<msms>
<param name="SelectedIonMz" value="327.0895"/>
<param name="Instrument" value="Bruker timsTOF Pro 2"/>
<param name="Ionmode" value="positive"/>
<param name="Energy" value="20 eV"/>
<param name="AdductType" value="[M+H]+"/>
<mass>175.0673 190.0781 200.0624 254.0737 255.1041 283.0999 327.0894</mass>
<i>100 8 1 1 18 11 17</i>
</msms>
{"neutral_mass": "326.0815", "precursor_ion": "C16H12FN4O3+", "fragments": "283.0999 C15H12FN4O+, 175.0673 C10H8FN2+", "formula": "C16H11FN4O3", "rdbe": "13", "groups": "benzene ring, furan, pyrazole, aryl fluoride", "smiles": "O=c1oc(-c2ccco2)nn1Cc1ccn(-c2cccc(F)c2)n1"}
